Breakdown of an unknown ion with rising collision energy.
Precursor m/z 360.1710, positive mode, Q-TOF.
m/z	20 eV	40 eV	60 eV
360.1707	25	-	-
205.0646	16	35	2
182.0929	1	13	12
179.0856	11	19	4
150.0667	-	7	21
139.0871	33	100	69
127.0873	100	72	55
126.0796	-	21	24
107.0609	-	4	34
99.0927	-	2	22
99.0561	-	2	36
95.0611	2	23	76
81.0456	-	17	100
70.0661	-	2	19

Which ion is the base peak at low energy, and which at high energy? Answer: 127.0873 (C6H11N2O+) and 81.0456 (C4H5N2+), respectively.
Identify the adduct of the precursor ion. [M+H]+
Elemental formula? C14H25N5O4S
Proposed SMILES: c1(CNC(=O)N2CCCN(S(C)(=O)=O)CC2)cnn(CCOC)c1
What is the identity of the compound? 4-methanesulfonyl-N-{[1-(2-methoxyethyl)-1H-pyrazol-4-yl]methyl}-1,4-diazepane-1-carboxamide
